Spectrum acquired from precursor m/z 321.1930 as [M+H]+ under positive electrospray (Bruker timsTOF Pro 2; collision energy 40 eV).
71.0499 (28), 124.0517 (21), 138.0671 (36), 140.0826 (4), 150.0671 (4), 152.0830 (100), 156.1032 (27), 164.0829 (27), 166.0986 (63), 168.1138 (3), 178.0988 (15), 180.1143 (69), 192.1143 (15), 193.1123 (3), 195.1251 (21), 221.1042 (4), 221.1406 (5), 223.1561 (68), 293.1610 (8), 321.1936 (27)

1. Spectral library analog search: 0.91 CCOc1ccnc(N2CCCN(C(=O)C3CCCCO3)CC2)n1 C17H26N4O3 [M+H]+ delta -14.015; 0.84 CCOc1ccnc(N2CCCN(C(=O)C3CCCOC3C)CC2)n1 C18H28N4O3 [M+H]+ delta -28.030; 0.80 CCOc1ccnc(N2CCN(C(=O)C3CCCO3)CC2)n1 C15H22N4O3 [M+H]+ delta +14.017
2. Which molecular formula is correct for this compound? C16H24N4O3
3. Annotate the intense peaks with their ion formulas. 223.1561 C11H19N4O+; 180.1143 C9H14N3O+; 166.0986 C8H12N3O+; 164.0829 C8H10N3O+; 156.1032 C8H14NO2+; 152.0830 C7H10N3O+; 138.0671 C6H8N3O+; 71.0499 C4H7O+
4. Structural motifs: amide, pyrimidine
5. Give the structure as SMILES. CCOc1ccnc(N2CCCN(C(=O)C3CCCO3)CC2)n1
